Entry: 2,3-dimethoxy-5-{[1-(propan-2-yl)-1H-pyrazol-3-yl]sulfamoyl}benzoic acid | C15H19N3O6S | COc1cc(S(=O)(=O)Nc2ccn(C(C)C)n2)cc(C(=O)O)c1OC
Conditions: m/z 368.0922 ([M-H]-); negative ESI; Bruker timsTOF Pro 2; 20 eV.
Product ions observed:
294.092,100 (C13H16N3O3S-) / 252.045,5 (C10H10N3O3S-) / 171.012,7 (C7H7O3S-)
